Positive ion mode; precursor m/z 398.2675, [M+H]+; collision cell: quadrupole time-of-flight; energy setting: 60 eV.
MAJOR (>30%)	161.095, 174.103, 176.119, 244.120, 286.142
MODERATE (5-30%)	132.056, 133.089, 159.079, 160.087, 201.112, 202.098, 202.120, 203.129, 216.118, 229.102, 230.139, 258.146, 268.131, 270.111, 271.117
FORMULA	C21H31N7O
SMILES	Cc1nn(C(C)(C)C)c2nc(C(C)C)cc(C(=O)Nc3ncnn3C(C)(C)C)c12
